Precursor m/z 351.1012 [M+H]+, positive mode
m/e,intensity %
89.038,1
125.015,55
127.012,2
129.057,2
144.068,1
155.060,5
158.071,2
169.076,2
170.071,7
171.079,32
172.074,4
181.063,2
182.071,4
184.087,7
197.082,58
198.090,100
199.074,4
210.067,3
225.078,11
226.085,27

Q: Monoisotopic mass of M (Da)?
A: 350.0934
Q: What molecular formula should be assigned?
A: C19H15ClN4O
Q: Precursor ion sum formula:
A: C19H16ClN4O+
Q: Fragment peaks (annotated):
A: 226.085 C12H10N4O+; 225.078 C12H9N4O+; 198.090 C11H10N4+; 197.082 C11H9N4+; 184.087 C11H10N3+; 182.071 C11H8N3+; 125.015 C7H6Cl+
Q: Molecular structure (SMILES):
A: Nc1n[nH]c2cc(-c3ccc(=O)n(Cc4cccc(Cl)c4)c3)ccc12
Q: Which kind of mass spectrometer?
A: Orbitrap ID-X
Q: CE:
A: NCE 60
